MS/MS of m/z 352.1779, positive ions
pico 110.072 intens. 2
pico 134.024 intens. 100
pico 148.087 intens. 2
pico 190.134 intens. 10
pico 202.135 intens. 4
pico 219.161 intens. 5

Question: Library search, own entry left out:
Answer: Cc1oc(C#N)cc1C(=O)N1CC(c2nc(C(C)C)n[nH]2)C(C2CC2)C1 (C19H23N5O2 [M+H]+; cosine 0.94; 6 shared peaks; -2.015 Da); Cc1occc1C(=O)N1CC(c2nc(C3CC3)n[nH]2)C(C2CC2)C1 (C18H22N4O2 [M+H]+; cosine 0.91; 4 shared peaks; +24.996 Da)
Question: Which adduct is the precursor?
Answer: [M+H]+
Question: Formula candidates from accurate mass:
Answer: C8H24ClF2N9O2 (-0.9 ppm), C19H21N5O2 (+3.1 ppm), C19H29NOS2 (+4.5 ppm), C16H25ClF3N3 (+4.9 ppm); 38 CHNOPSFCl formulas within 10 ppm
Question: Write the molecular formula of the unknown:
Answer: C19H21N5O2
Question: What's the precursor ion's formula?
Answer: C19H22N5O2+
Question: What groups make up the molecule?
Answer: amide, nitrile, pyrrolidine, furan
Question: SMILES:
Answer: Cc1oc(C#N)cc1C(=O)N1CC(c2nc(C3CC3)n[nH]2)C(C2CC2)C1
Question: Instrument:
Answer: Bruker timsTOF Pro 2
Question: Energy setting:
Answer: 40 eV
Question: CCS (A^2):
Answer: 189.3
